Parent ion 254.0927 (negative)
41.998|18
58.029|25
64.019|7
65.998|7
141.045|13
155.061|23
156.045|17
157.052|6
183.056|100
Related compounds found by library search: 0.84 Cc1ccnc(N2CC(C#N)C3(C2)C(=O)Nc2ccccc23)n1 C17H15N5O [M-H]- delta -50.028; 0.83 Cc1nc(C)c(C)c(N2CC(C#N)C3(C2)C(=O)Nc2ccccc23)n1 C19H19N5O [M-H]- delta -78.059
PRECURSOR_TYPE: [M-H]-
Which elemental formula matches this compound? C14H13N3O2
Q: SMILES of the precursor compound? CC(=O)N1CC(C#N)C2(C1)C(=O)Nc1ccccc12
Instrument: Orbitrap ID-X
Energy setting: NCE 60%
